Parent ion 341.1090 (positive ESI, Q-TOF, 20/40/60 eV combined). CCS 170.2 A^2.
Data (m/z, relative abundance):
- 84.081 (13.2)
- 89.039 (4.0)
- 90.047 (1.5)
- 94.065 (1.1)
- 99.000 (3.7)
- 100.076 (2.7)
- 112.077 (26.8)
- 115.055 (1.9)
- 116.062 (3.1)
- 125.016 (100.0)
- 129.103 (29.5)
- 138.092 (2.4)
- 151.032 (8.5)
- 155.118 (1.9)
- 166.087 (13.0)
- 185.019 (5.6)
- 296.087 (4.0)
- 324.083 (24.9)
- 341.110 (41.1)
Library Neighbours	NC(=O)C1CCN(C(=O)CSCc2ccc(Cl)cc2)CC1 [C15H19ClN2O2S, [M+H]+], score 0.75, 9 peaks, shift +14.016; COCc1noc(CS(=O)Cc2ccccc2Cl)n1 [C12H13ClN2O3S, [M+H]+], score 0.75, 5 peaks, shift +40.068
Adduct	[M+H]+
Candidate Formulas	C14H15ClF2N6 (+0.7 ppm), C16H21ClN2O2S (+1.5 ppm), C14H20N4O2S2 (-3.1 ppm), C14H23ClFO4P (+3.2 ppm), C12H17N6O4P (-9.3 ppm); 87 CHNOPSFCl formulas within 10 ppm
Formula	C16H21ClN2O2S
Fragments	129.103 C6H13N2O+; 125.016 C5H5N2S+; 112.077 C6H10NO+
Smiles	CC(SCc1cccc(Cl)c1)C(=O)N1CCCC(C(N)=O)C1
